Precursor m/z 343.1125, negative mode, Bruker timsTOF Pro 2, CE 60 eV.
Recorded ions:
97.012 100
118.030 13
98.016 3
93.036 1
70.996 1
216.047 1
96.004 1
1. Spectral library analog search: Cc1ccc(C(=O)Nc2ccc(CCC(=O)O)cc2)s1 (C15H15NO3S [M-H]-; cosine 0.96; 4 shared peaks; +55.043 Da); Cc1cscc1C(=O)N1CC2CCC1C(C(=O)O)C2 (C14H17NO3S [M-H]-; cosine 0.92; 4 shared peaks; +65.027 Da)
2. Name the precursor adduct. [M-H]-
3. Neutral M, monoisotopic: 344.1195
4. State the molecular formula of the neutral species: C18H20N2O3S
5. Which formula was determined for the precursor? C18H19N2O3S-
6. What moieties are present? amide; benzene ring; thiophene
7. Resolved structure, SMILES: Cc1cscc1C(=O)Nc1ccc(C(=O)NC2CCOCC2)cc1
